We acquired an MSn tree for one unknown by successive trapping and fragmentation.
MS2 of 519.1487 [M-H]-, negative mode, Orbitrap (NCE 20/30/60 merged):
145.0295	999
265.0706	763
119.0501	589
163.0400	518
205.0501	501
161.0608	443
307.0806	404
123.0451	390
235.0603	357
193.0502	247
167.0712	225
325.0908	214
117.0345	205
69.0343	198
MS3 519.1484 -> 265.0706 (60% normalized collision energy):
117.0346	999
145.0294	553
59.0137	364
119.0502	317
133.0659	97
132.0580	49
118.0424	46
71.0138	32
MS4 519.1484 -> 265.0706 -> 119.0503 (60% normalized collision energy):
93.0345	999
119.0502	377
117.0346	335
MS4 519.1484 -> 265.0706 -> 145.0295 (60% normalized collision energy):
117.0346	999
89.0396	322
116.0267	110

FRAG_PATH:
C25H27O12- -(C12H14O6)-> C13H13O6- -(C5H6O5)-> C8H7O-
C25H27O12- -(C12H14O6)-> C13H13O6- -(C4H8O4)-> C9H5O2-
{"formula": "C25H28O12", "class": "Cinnamic acids and derivatives / Hydroxycinnamic acids and derivatives", "smiles": "O(CC1OC(OC2OC=C(C(=O)O)C3CC(O)C(=C)C23)C(O)C(O)C1O)C(=O)C=Cc1ccc(O)cc1"}
